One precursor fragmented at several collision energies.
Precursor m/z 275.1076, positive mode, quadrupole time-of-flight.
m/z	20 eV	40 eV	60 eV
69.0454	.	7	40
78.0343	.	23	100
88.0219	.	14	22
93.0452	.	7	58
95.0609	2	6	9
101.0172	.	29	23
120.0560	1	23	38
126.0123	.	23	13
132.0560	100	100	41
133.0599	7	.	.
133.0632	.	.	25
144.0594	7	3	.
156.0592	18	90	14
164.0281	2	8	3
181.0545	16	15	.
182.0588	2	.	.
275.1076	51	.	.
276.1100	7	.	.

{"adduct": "[M+H]+", "fragments": "156.0592 C6H10N3S+, 133.0632 C7H7N3+, 132.0560 C7H6N3+, 126.0123 C4H4N3S+, 120.0560 C6H6N3+, 101.0172 C3H5N2S+", "formula": "C12H14N6S", "smiles": "CCc1nsc(N(C)Cc2nnc3ccccn23)n1", "name": "3-ethyl-N-methyl-N-({[1,2,4]triazolo[4,3-a]pyridin-3-yl}methyl)-1,2,4-thiadiazol-5-amine"}
